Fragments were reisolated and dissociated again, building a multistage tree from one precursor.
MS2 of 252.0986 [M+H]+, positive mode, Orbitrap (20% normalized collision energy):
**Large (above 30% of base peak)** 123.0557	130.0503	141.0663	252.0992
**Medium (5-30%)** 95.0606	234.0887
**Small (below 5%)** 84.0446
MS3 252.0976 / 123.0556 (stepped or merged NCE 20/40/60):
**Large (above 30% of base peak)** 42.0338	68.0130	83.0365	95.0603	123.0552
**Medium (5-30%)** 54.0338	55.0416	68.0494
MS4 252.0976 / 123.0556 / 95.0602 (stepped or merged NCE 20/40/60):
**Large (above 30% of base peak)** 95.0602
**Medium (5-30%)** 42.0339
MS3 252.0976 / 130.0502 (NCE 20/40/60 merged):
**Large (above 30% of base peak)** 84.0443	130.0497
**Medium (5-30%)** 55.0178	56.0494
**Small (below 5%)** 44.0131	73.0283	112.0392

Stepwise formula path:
C11H14N3O4+, minus C5H7NO3 gives C6H7N2O+, minus CO gives C5H7N2+
C11H14N3O4+, minus C6H6N2O gives C5H8NO3+
formula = C11H13N3O4
smiles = Cc1cc(=O)c(COC(=O)C2CNC(=O)C2)n[nH]1
